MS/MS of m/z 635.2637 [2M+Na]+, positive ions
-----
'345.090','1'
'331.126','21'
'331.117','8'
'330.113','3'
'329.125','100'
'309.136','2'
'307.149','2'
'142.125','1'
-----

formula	C14H19ClN6
fragments	329.125 C14H19ClN6Na+
rdbe	8
instrument	Bruker timsTOF Pro 2
collision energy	20 eV
ccs	247.1
